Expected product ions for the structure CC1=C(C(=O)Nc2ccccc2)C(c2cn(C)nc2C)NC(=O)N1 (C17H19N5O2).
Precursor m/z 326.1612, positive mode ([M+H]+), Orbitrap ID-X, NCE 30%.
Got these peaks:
[84.044, 2] [97.075, 78] [137.034, 100] [150.066, 2] [230.093, 52] [233.104, 4] [326.163, 3]
